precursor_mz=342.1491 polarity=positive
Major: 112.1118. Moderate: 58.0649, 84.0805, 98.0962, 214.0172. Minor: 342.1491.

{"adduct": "[M+H]+", "formula": "C15H23N3O4S", "fragments": "214.0172 C8H8NO4S+; 112.1118 C7H14N+; 98.0962 C6H12N+; 84.0805 C5H10N+; 58.0649 C3H8N+", "groups": "amide; methoxy; tertiary amine; sulfonamide; benzene ring; pyrrolidine", "name": "Levosulpiride", "smiles": "c1(OC)ccc(S(N)(=O)=O)cc1C(=O)NCC1CCCN1CC", "instrument": "Orbitrap ID-X", "collision_energy": "NCE 45"}
